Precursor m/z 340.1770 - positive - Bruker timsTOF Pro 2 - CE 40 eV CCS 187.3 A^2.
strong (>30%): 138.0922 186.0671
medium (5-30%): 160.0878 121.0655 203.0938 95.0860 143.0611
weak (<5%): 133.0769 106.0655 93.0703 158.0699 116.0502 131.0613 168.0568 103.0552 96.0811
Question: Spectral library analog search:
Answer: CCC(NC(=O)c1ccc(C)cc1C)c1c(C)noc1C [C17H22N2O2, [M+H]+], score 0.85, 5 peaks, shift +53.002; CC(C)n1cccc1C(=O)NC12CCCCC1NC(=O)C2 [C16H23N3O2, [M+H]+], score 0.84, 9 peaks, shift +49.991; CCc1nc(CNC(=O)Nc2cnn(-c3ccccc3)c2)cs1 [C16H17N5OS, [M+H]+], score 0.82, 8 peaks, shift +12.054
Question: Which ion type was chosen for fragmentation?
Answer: [M+H]+
Question: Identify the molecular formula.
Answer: C18H21N5O2
Question: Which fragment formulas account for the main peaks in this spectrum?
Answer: 203.0938 C10H11N4O+, 186.0671 C10H8N3O+, 160.0878 C9H10N3+, 138.0922 C8H12NO+, 121.0655 C8H9O+
Question: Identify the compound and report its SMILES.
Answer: O=C1CC2(NC(=O)Nc3cnn(-c4ccccc4)c3)CCCCC2N1
